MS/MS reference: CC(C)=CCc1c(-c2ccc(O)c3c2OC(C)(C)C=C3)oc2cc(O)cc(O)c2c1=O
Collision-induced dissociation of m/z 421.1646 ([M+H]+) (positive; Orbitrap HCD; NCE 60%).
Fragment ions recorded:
high (>30%):
267.065 [C16H11O4+]; 295.060 [C17H11O5+]; 323.055 [C18H11O6+]; 81.069; 153.018 [C7H5O4+]; 229.050 [C13H9O4+]; 322.047 [C18H10O6+]; 135.044 [C8H7O2+]; 283.060 [C16H11O5+]; 109.064; 311.055 [C17H11O6+]; 282.052 [C16H10O5+]; 347.091 [C21H15O5+]
mid (5-30%):
255.028 [C14H7O5+]; 332.068 [C20H12O5+]; 283.024 [C15H7O6+]; 319.097 [C20H15O4+]; 211.075 [C14H11O2+]; 197.023; 365.102 [C21H17O6+]
